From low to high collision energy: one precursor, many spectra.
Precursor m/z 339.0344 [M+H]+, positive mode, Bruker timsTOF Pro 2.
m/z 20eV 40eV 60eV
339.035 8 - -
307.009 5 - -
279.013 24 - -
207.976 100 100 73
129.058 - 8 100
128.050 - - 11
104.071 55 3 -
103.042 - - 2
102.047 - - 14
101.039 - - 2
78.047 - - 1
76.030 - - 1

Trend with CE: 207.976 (C9H7BrN+) dominant early, 129.058 (C9H7N+) dominant late.
{"fragments": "279.013 C12H12BrN2O+; 207.976 C9H7BrN+; 129.058 C9H7N+; 128.050 C9H6N+; 104.071 C4H10NO2+", "formula": "C14H15BrN2O3", "smiles": "COC(=O)C(C)NC(=O)Cc1c[nH]c2ccc(Br)cc12", "name": "methyl (2S)-2-[2-(5-bromo-1H-indol-3-yl)acetamido]propanoate"}
